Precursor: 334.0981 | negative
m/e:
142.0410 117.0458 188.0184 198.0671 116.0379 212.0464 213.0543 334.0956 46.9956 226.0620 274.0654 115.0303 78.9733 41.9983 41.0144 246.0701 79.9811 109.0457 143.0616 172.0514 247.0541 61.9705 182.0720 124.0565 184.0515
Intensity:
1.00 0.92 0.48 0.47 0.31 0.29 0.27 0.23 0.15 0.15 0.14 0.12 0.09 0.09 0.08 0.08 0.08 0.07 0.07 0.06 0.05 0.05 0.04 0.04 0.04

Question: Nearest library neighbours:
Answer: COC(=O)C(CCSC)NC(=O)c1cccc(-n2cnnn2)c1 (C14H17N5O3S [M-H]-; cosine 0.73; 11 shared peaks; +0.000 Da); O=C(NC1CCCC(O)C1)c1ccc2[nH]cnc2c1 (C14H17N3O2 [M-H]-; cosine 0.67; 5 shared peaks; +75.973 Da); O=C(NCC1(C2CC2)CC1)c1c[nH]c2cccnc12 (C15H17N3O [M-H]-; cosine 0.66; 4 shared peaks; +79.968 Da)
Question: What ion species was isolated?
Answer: [M-H]-
Question: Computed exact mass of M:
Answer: 335.1052
Question: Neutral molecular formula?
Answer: C14H17N5O3S
Question: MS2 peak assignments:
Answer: 46.9956 CH3S-; 41.9983 CNO-
Question: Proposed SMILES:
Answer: COC(=O)C(CCSC)NC(=O)c1ccc(-n2cnnn2)cc1
Question: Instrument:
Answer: Orbitrap ID-X, MSn scans merged into one pseudo-MS2
Question: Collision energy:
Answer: NCE 20/30/40/60 merged
